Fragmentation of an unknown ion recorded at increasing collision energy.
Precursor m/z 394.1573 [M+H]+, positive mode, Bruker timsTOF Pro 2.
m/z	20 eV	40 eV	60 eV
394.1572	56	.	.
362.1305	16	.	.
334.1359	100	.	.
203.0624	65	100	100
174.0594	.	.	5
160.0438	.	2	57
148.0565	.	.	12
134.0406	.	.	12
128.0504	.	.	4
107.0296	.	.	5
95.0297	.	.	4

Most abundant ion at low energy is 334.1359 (C20H17FN3O+); at high energy it is 203.0624 (C11H8FN2O+).
Can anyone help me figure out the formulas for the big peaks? 362.1305 C21H17FN3O2+; 334.1359 C20H17FN3O+; 203.0624 C11H8FN2O+; 160.0438 C9H5FN2+. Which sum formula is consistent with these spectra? C22H20FN3O3. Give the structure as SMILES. C1c2ccccc2CC(C(=O)OC)N1C(=O)c1cc(C)n(-c2cccc(F)c2)n1.
